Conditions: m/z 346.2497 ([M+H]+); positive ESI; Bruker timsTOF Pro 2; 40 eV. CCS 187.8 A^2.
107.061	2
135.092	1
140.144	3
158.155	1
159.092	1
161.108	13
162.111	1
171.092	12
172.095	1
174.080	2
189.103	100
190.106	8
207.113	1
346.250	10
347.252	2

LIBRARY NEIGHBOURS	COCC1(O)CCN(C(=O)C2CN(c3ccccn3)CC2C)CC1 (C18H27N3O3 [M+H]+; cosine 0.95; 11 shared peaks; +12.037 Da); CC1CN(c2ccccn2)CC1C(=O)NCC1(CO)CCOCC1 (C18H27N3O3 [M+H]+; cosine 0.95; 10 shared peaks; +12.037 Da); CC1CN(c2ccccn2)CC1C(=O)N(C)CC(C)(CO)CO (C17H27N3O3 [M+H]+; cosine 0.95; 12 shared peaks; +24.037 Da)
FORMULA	C20H31N3O2
SMILES	CC1CN(c2ccccn2)CC1C(=O)N1CCC(C(C)(C)C)C(O)C1
NAME	4-tert-butyl-1-[(3S,4S)-4-methyl-1-(pyridin-2-yl)pyrrolidine-3-carbonyl]piperidin-3-ol
